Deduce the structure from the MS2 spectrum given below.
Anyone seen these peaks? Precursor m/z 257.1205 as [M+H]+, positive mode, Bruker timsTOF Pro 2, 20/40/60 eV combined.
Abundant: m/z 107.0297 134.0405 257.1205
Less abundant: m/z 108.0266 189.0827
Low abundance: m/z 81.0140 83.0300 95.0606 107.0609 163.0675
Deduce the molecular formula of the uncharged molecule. C14H13FN4
Candidate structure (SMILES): N#Cc1ccc(CN2CC(n3cccn3)C2)c(F)c1
